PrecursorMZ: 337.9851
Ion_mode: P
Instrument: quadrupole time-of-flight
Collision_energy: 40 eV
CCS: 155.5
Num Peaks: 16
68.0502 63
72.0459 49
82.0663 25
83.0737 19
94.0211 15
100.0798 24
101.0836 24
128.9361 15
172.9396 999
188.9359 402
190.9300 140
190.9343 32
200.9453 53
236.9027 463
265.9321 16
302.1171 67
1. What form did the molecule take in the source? [M+H]+
2. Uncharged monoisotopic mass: 336.9784
3. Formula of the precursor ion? C11H14BrFNO3S+
4. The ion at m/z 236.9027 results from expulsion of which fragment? C5H11NO
5. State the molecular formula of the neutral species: C11H13BrFNO3S
6. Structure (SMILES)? O=S(=O)(c1ccc(F)cc1Br)N1CCC(O)CC1
7. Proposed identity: 1-(2-bromo-4-fluorobenzenesulfonyl)piperidin-4-ol
